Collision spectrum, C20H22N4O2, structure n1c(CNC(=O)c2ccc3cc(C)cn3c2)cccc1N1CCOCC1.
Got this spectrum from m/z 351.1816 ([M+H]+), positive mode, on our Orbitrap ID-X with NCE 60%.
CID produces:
[79.0539,11]; [103.0539,9]; [106.0649,17]; [130.0650,100] (C9H8N+); [148.0756,4] (C9H10NO+); [158.0600,43] (C10H8NO+)
